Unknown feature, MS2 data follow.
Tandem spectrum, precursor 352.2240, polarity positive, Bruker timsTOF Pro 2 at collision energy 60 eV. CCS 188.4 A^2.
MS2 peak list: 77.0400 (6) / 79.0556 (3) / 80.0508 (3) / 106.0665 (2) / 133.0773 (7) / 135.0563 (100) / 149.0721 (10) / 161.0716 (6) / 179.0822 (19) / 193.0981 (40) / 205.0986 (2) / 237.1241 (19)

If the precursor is [M+H]+, then M = 352.2240 - 1.0073 = 351.2167 Da.
Considering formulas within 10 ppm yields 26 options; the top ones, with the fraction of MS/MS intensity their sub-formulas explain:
C19H25N7 -1.2 ppm, 63%
C18H29N3O4 +2.6 ppm, 100%
C16H26FN7O -4.5 ppm, 91%
C18H30ClN5 -6.4 ppm, 63%
C11H26FN9O3 +7.0 ppm, 44%
Taking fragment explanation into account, C18H29N3O4 ranks highest (+2.6 ppm; RDBE 6).
Taking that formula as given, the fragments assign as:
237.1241 C12H17N2O3+, loss of C6H13NO
193.0981 C10H13N2O2+, loss of C8H17NO2
179.0822 C9H11N2O2+, loss of C9H19NO2
161.0716 C9H9N2O+, loss of C9H21NO3
149.0721 C8H9N2O+, loss of C10H21NO3
135.0563 C7H7N2O+, loss of C11H23NO3
133.0773 C8H9N2+, loss of C10H21NO4
80.0508 C5H6N+, loss of C13H24N2O4
77.0400 C6H5+, loss of C12H25N3O4
Annotated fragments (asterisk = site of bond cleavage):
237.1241 *C(=O)c1nn(CCOC)c2c1CC(C)OC2C
179.0822 *C(=O)c1nn(*)c2c1CC(C)OC2C
161.0716 *Cn1nc(*)c2c1C(C)OC(C)C2
149.0721 *c1nn(*)c2c1CC(C)OC2C
The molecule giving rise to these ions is c12c(C(=O)N3CC(C(C)(C)O)C3)nn(CCOC)c1C(C)OC(C)C2 (C18H29N3O4).
